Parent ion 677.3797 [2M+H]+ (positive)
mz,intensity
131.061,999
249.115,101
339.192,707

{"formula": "C18H22N6O", "groups": "lactam; secondary amine; pyridine; pyrazole", "smiles": "CCn1nccc1C1NC(=O)CCC1NCc1cnn2ccccc12", "name": "6-(1-ethyl-1H-pyrazol-5-yl)-5-[({pyrazolo[1,5-a]pyridin-3-yl}methyl)amino]piperidin-2-one", "instrument": "Bruker timsTOF Pro 2", "collision_energy": "20 eV", "ccs": "248.6"}
